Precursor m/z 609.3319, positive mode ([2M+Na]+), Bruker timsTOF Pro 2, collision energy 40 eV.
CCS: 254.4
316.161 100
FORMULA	C13H22F3N3O
